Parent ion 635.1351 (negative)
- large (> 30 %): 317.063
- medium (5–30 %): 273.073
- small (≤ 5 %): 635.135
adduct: [2M-H]-
formula: C12H18N2O4S2
instrument: Bruker timsTOF Pro 2
collision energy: 20 eV
ccs: 229.3
